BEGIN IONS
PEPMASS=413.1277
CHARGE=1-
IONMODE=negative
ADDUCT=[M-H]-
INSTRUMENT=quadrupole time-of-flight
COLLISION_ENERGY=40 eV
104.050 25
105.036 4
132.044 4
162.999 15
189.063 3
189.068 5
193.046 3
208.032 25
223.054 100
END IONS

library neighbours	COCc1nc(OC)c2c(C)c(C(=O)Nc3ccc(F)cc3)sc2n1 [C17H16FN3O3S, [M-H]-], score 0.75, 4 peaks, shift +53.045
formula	C20H22N4O4S
groups	amide, methoxy, benzene ring, thiophene, pyrimidine
smiles	CNC(=O)C(NC(=O)c1sc2nc(COC)nc(OC)c2c1C)c1ccccc1
name	(2R)-2-{[4-methoxy-2-(methoxymethyl)-5-methylthieno[2,3-d]pyrimidin-6-yl]formamido}-N-methyl-2-phenylacetamide
